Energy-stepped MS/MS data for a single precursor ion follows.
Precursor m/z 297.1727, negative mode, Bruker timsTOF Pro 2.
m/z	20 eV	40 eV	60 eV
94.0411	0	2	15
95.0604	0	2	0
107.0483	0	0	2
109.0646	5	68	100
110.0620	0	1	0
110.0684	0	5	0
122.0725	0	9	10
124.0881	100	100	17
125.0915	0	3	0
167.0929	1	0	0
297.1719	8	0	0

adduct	[M-H]-
fragments	124.0881 C6H10N3-; 122.0725 C6H8N3-; 94.0411 C4H4N3-
formula	C17H22N4O
smiles	C(C)c1cc(NC(=O)NC2(C)Cc3ccccc3C2)n(C)n1
